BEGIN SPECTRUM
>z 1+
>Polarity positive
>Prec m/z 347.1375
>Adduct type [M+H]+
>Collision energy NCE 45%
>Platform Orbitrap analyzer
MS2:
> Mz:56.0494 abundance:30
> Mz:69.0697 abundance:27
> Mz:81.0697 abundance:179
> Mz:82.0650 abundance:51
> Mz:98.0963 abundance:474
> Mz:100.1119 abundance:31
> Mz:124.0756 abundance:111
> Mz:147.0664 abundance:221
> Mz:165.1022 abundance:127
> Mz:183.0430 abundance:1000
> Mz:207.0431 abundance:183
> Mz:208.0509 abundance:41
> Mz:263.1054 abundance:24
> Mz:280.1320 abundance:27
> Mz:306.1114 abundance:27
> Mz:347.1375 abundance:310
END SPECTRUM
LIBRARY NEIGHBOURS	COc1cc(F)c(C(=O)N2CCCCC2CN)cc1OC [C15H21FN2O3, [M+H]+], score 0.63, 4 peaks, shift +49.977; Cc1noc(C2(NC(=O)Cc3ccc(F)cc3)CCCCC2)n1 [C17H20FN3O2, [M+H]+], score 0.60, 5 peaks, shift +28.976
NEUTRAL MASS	346.1309
FORMULA	C16H19ClN6O
GROUPS	amide, nitrile, piperidine, pyrimidine, aryl chloride
SMILES	n1c(Cl)nc2[nH]ccc2c1N(C)C1CN(C(=O)CC#N)CCC1C
